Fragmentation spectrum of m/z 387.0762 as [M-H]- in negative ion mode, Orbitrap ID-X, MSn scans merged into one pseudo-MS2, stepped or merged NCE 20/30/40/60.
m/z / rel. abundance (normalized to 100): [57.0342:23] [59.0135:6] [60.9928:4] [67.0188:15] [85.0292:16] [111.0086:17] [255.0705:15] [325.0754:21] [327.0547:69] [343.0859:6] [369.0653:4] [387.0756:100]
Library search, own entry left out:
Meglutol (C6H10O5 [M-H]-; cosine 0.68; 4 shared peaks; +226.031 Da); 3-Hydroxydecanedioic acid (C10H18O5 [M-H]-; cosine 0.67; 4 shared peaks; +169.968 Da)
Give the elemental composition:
C18H22Cl2O5
Fragment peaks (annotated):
327.0547 C16H17Cl2O3-, 325.0754 C17H19Cl2O2-, 255.0705 C14H17Cl2-, 111.0086 C5H3O3-, 85.0292 C4H5O2-, 67.0188 C4H3O-, 59.0135 C2H3O2-, 57.0342 C3H5O-
Key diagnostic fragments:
59.0135 = acetate or sugar cross-ring ion
Connectivity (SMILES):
O=C(O)CC1(O)CC(CCCCCCc2ccc(Cl)cc2Cl)OC1=O
